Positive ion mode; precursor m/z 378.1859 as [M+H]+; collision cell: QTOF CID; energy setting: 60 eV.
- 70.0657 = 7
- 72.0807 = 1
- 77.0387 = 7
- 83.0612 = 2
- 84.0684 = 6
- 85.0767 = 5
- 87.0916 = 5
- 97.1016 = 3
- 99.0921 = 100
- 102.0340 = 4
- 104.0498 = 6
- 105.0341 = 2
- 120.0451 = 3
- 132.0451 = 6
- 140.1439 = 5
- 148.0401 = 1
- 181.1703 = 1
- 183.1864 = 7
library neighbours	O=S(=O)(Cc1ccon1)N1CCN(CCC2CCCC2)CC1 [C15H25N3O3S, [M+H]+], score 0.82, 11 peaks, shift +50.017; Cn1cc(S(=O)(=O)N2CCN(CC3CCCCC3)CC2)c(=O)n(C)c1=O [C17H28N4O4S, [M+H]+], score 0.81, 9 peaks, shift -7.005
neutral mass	377.1773
candidate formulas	C19H24F5NO (+2.2 ppm), C19H27N3O3S (+3.5 ppm), C16H31ClF3NOS (+5.1 ppm), C13H24FN7O5 (-9.7 ppm); 67 CHNOPSFCl formulas within 10 ppm
formula	C19H27N3O3S
fragments	183.1864 C11H23N2+, 132.0451 C8H6NO+, 104.0498 C7H6N+, 99.0921 C5H11N2+, 87.0916 C4H11N2+, 84.0684 C4H8N2+, 77.0387 C6H5+, 70.0657 C4H8N+
smiles	O=S(=O)(Cc1noc2ccccc12)N1CCN(CC2CCCCC2)CC1
